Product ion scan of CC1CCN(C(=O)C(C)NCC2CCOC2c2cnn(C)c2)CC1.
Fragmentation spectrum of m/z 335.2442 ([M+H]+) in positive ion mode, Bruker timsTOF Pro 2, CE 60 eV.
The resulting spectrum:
112.112 = 100.0 <C7H14N+>;
70.065 = 13.3 <C4H8N+>;
98.097 = 11.6 <C6H12N+>;
151.087 = 5.1 <C8H11N2O+>;
126.128 = 4.0 <C8H16N+>;
109.040 = 3.8 <C5H5N2O+>;
69.070 = 3.4 <C5H9+>;
95.061 = 3.2 <C5H7N2+>;
100.112 = 3.2 <C6H14N+>
Ion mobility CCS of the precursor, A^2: 187.1
